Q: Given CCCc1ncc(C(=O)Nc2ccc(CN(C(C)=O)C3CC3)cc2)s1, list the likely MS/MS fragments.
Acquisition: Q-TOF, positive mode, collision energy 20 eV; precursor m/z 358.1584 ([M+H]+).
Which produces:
- 70.065	34 (C4H8N+)
- 112.076	46 (C6H10NO+)
- 154.032	97 (C7H8NOS+)
- 259.091	1000 (C14H15N2OS+)
- 261.088	57
- 358.159	46 (C19H24N3O2S+)
CCS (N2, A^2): 182.5
